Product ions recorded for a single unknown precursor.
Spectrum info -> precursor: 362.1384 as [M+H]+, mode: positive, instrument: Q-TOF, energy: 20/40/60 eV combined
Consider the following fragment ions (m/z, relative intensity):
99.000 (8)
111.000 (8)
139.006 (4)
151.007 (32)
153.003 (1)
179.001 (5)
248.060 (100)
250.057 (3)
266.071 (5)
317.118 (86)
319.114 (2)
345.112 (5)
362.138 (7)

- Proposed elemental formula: C17H20ClN5O2
- Annotated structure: CC(C)c1nc(C(=O)N2CCCC2C(N)=O)nn1-c1ccccc1Cl
